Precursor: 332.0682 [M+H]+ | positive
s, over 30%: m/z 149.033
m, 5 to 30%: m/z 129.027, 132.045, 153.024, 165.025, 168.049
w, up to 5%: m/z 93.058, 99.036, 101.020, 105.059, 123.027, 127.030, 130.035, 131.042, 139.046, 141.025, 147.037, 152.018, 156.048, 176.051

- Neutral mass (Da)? 331.0602
- Which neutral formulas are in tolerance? C13H12F3N3O2S (+2.1 ppm), C16H11F2N3OS (+5.5 ppm), C13H10ClN7O2 (+7.5 ppm); 81 CHNOPSFCl formulas within 10 ppm
- Best-fit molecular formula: C13H12F3N3O2S
- Notes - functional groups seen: amide, benzene ring, pyrazole, trifluoromethyl
- Connectivity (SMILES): CS(=O)c1cccc(NC(=O)Cn2ccc(C(F)(F)F)n2)c1
- Instrument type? Bruker timsTOF Pro 2
- Energy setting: 40 eV
- CCS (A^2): 171.3
